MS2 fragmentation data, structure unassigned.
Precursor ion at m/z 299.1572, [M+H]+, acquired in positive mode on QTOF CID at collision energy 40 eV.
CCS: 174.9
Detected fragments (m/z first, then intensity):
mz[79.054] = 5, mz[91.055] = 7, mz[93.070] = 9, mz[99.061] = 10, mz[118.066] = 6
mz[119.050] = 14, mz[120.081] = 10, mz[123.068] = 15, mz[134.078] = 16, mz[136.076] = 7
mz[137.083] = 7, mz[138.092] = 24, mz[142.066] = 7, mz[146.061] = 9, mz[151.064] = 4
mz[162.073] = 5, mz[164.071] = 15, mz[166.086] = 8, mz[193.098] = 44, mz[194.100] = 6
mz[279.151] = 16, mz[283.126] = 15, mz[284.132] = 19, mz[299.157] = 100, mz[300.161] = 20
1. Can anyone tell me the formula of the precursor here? C15H21F2N2O2+
2. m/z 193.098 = C10H13N2O2+
3. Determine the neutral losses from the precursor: CH3 (a methyl radical) to 284.132
4. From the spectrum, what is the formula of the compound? C15H20F2N2O2
5. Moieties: amide, phenol, pyridine, piperidine
6. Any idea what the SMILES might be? CC(C)c1cc(C(=O)N2CCC(F)(F)C(C)C2)cc(O)n1
7. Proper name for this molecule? 4-(4,4-difluoro-3-methylpiperidine-1-carbonyl)-6-(propan-2-yl)pyridin-2-ol
